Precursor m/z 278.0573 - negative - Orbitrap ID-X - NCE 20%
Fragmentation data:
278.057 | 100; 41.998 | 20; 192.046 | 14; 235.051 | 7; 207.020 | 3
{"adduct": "[M-H]-", "formula": "C12H10FN3O4", "class": "Organoheterocyclic compounds > Azolidines > Imidazolidines", "groups": "amide; imide; urea; benzene ring; aryl fluoride", "name": "Fidarestat", "smiles": "NC(=O)C1CC2(NC(=O)NC2=O)c2cc(F)ccc2O1"}
